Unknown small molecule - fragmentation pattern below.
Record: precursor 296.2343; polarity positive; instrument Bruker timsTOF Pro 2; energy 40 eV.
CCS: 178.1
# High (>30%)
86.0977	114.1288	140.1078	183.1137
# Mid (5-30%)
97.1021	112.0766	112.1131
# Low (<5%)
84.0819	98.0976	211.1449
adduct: [M+H]+
formula: C16H29N3O2
smiles: CC1CC(C)CN(C(=O)NCCC(=O)N2CCCCC2)C1
